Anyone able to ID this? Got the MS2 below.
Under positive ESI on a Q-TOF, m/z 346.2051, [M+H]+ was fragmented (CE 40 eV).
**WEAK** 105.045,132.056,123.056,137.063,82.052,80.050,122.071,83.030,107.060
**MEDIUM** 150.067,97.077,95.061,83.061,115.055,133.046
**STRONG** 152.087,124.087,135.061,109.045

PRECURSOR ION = C18H25FN5O+
DIAGNOSTIC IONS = 109.045 = fluorobenzyl
FORMULA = C18H24FN5O
GROUPS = tertiary amine, urea, benzene ring, pyrazole, aryl fluoride
SMILES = CN(C)C(CNC(=O)NC1CC1c1cccc(F)c1)c1cnn(C)c1
NAME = 1-[2-(dimethylamino)-2-(1-methyl-1H-pyrazol-4-yl)ethyl]-3-[2-(3-fluorophenyl)cyclopropyl]urea
